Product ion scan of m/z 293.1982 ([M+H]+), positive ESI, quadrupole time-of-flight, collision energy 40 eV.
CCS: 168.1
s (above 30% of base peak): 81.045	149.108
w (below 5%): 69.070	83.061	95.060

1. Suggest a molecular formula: C15H24N4O2
2. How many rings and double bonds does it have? 6
3. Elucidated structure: CC1OCCN(Cc2ccn(C3CCCC3)n2)C1C(N)=O
4. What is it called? (2R,3S)-4-[(1-cyclopentyl-1H-pyrazol-3-yl)methyl]-2-methylmorpholine-3-carboxamide
